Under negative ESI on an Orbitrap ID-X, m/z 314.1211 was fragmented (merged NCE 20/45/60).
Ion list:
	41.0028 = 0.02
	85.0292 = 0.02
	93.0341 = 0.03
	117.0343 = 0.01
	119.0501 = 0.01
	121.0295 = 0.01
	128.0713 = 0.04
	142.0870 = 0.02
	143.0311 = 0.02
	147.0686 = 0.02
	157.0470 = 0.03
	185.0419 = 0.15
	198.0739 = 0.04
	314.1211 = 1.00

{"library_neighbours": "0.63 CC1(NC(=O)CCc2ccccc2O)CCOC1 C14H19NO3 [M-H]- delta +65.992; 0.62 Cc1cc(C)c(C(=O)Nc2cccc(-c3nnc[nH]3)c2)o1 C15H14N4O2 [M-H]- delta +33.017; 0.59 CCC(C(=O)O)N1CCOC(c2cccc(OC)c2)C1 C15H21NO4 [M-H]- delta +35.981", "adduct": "[M-H]-", "candidate_formulas": "C15H19F2NO4 (+0.5 ppm), C9H23FN5O2PS (-3.3 ppm), C12H26ClNO4S (+4.0 ppm), C15H23Cl2N3 (+4.7 ppm); 22 CHNOPSFCl formulas within 5 ppm", "formula": "C15H19F2NO4", "precursor_ion": "C15H18F2NO4-", "rdbe": "6", "smiles": "O=C(O)CCCN1CCOC(c2ccc(OC(F)F)cc2)C1"}
